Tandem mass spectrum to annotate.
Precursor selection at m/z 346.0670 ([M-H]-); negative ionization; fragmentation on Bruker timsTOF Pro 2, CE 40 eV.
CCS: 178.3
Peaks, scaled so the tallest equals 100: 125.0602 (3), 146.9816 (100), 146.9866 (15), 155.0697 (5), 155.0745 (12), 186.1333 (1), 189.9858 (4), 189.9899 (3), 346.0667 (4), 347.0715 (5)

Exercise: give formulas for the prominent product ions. 155.0697 C8H11O3-; 146.9816 C6H2ClF2-; 125.0602 C7H9O2-
Provide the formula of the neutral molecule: C15H16ClF2NO4
rdbe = 7
Contained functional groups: carboxylic acid, amide, benzene ring, aryl fluoride, aryl chloride
Give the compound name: 3-[(3-chloro-2,4-difluorophenyl)formamido]-2-(oxan-4-yl)propanoic acid
Canonical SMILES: O=C(NCC(C(=O)O)C1CCOCC1)c1ccc(F)c(Cl)c1F
